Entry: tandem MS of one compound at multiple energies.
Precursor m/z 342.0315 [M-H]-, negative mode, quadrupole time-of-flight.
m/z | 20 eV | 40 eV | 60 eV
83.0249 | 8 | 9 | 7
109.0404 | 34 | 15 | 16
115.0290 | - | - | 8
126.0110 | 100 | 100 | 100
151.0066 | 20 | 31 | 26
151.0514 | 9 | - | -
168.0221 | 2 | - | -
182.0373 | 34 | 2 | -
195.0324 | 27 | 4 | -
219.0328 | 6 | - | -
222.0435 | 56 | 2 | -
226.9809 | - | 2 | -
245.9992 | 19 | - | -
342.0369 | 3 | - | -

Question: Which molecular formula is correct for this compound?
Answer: C13H14ClN3O4S
Question: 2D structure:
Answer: Cc1nc(CS(=O)(=O)C(C)C(=O)Nc2ccc(Cl)cc2)no1
Question: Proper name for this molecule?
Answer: N-(4-chlorophenyl)-2-[(5-methyl-1,2,4-oxadiazol-3-yl)methanesulfonyl]propanamide
